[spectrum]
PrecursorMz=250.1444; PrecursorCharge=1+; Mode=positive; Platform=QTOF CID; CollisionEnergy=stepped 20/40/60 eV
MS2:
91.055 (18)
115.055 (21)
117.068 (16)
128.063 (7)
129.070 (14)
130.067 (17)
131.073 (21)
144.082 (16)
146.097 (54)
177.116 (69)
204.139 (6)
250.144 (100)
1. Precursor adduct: [M+H]+
2. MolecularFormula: C14H19NO3
3. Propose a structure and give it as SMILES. c1ccccc1C1(C)CN(C(C)C(=O)O)CCO1
4. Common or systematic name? 2-(2-methyl-2-phenylmorpholin-4-yl)propanoic acid
